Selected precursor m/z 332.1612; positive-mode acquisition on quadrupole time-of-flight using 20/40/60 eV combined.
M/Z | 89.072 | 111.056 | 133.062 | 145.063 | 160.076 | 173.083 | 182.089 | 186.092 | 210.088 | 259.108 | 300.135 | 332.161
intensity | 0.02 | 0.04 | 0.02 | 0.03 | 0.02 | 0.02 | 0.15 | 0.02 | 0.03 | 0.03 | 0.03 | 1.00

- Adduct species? [M+H]+
- Neutral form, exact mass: 331.1532
- Report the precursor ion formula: C17H22N3O4+
- Fragment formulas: 300.135 C16H18N3O3+, 210.088 C9H12N3O3+, 111.056 C5H7N2O+
- Which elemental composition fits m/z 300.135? C16H18N3O3+
- From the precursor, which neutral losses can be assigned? CH4O (methanol) to 300.135
- Neutral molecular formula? C17H21N3O4
- Ring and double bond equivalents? 9
- Functional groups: methoxy, benzene ring, morpholine, pyrimidine
- Structure, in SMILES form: COCc1nc(O)cc(N2CCOC(c3cccc(OC)c3)C2)n1
